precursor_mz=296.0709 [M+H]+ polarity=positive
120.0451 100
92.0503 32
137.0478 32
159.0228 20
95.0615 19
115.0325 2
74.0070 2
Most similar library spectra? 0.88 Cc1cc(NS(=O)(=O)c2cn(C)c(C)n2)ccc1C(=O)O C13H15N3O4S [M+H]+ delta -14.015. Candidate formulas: C9H11F6NO3 (-2.3 ppm), C12H13N3O4S (+3.2 ppm), C9H11F2N3O6 (+6.9 ppm); 51 CHNOPSFCl formulas within 10 ppm. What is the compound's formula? C12H13N3O4S. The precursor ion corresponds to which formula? C12H14N3O4S+. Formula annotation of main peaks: 159.0228 C5H7N2O2S+, 137.0478 C7H7NO2+, 120.0451 C7H6NO+, 95.0615 C5H7N2+, 92.0503 C6H6N+. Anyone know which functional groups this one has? carboxylic acid; aniline nitrogen; sulfonamide; benzene ring; imidazole. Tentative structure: S(=O)(=O)(Nc1ccc(C(=O)O)cc1)c1cn(C)c(C)n1. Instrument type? Bruker timsTOF Pro 2. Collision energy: 40 eV. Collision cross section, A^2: 168.8.
